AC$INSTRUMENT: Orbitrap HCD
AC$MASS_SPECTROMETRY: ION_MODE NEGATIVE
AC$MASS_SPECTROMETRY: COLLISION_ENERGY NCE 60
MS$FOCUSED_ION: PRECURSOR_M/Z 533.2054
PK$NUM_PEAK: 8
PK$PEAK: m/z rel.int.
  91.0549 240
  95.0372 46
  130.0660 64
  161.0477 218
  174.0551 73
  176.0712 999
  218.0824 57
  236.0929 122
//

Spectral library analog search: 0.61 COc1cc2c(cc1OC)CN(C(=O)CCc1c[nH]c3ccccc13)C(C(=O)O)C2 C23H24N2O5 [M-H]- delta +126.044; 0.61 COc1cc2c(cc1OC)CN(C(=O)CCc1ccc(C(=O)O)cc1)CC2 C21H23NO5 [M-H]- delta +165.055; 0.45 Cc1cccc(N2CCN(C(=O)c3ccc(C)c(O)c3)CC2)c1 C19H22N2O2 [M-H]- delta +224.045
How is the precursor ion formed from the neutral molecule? [M+Cl]-
What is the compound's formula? C27H34N2O7
Proposed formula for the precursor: C27H34ClN2O7-
Main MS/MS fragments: 236.0929 C12H14NO4-, 218.0824 C12H12NO3-, 176.0712 C10H10NO2-, 130.0660 C9H8N-, 91.0549 C7H7-
SMILES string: c1cccc(CCC(NC(C)C(=O)N2Cc3cc(OC)c(OC)cc3CC2C(=O)O)C(=O)OCC)c1
Identity: Moexipril
